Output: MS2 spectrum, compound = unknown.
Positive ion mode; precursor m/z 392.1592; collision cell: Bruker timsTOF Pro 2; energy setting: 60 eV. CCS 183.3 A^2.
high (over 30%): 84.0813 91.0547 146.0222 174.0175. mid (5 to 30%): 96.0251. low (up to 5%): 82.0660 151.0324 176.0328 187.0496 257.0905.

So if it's [M+H]+, the molecule itself is 392.1592 - 1.0073 = 391.1519 Da.
Formula: C20H20F3N3O2, +3.0 ppm, RDBE 11 (one of 112 candidates at 10 ppm).
Here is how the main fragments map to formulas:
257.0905 C12H12F3N2O+, loss of C8H9NO
174.0175 C7H3F3NO+, loss of C13H18N2O
146.0222 C6H3F3N+, loss of C14H18N2O2
91.0547 C7H7+, loss of C13H14F3N3O2; benzyl/tropylium
84.0813 C5H10N+, loss of C15H11F3N2O2; tetrahydropyridinium (piperidine type)
Annotated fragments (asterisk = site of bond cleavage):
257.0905 *CCCC(C*)NC(=O)c1cccnc1C(F)(F)F
174.0175 *C(=O)c1cccnc1C(F)(F)F
146.0222 *c1cccnc1C(F)(F)F
91.0547 *Cc1ccccc1
Our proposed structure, O=C(NC1CCCN(C(=O)Cc2ccccc2)C1)c1cccnc1C(F)(F)F, matches the formula C20H20F3N3O2.
